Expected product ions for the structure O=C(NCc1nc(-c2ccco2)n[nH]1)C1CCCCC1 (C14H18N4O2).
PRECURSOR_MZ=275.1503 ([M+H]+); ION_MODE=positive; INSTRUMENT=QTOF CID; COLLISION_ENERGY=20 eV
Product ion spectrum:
Product m/z | RA | Ion
:-: | :-: | :-:
165.078 | 1.000 | C7H9N4O+
275.152 | 0.315 | C14H19N4O2+
148.051 | 0.279 | C7H6N3O+
83.086 | 0.169 | C6H11+
257.141 | 0.065 | C14H17N4O+
111.081 | 0.022 | C7H11O+
